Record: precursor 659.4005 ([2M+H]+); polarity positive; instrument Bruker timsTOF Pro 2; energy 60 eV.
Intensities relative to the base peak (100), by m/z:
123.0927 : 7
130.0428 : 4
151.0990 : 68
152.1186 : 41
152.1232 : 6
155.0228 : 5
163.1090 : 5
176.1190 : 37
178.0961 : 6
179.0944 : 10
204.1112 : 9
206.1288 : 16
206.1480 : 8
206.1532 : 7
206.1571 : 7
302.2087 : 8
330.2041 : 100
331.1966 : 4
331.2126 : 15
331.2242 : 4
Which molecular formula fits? C16H23N7O. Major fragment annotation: 330.2041 C16H24N7O+, 206.1288 C11H16N3O+, 176.1190 C10H14N3+, 152.1186 C8H14N3+, 151.0990 C7H11N4+. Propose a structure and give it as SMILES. CCn1nc(NC(=O)C2Cn3c(C)nnc3CN2C)cc1C1CC1.
